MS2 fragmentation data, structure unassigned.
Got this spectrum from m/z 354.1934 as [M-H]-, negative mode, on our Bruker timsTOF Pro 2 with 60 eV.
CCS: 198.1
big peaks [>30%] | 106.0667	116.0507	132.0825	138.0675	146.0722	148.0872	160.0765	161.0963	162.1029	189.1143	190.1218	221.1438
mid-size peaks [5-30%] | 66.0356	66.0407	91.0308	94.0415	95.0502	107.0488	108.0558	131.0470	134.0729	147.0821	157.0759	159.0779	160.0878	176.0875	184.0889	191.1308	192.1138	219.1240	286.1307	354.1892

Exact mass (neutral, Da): 355.2008. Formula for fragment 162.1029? C9H12N3-. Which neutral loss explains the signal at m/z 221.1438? C8H7NO. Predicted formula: C19H25N5O2. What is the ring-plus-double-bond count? 10. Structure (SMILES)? COCc1n[nH]c(C2CN(C(=O)c3cccn3C3CC3)CC2C2CC2)n1.
